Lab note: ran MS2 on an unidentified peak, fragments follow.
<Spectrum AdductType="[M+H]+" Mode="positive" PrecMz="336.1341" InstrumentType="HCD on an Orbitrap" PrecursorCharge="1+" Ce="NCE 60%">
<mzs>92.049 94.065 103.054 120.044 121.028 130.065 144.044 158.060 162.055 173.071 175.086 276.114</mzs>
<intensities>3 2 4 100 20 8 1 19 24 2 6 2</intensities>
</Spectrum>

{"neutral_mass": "335.1270", "fragments": "175.086 C10H11N2O+, 162.055 C9H8NO2+, 158.060 C10H8NO+, 130.065 C9H8N+, 120.044 C7H6NO+, 92.049 C6H6N+", "formula": "C19H17N3O3", "rdbe": "13", "groups": "amide, benzene ring, pyridine, furan", "smiles": "CC(=O)Nc1ccc(C(=O)NCc2cncc(-c3ccco3)c2)cc1"}
